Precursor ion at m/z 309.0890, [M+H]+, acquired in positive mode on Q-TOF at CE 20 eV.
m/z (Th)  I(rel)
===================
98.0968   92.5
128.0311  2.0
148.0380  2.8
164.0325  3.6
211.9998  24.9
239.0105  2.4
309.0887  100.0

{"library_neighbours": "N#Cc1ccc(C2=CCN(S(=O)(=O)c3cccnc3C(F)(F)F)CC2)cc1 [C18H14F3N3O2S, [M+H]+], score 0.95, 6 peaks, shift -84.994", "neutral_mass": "308.0806", "formula": "C12H15F3N2O2S", "fragments": "211.9998 C6H5F3NO2S+, 98.0968 C6H12N+", "name": "5-[(3,4-dimethylpyrrolidin-1-yl)sulfonyl]-2-(trifluoromethyl)pyridine", "smiles": "CC1CN(S(=O)(=O)c2ccc(C(F)(F)F)nc2)CC1C"}
